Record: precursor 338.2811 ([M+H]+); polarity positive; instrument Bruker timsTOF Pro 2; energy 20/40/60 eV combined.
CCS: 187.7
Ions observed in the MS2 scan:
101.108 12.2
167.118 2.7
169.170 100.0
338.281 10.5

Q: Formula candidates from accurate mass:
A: C12H35N9S (+0.6 ppm), C16H36FN3O3 (-0.7 ppm), C19H35N3O2 (+2.7 ppm), C12H32FN9O (+7.2 ppm); 8 CHNOPSFCl formulas within 10 ppm
Q: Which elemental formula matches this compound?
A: C19H35N3O2
Q: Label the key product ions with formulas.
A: 169.170 C10H21N2+; 101.108 C5H13N2+
Q: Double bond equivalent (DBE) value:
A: 4
Q: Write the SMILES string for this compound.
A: C1CCN(C2CCCC2)CCN1C(=O)NCCC1CCOC(C)C1
